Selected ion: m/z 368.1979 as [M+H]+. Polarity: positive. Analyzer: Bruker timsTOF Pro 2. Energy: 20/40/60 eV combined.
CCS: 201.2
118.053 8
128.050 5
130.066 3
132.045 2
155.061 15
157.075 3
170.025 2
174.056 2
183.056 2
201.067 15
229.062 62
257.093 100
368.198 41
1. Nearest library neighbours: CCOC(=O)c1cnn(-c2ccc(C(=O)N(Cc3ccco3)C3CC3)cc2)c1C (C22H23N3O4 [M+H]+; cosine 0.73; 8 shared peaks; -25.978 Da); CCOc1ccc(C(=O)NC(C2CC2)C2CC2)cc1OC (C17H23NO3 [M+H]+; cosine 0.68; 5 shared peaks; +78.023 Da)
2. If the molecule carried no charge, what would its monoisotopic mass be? 367.1896
3. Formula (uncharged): C21H25N3O3
4. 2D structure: CCOC(=O)c1cnn(-c2ccc(C(=O)N3CCCC4(CC4)C3)cc2)c1C
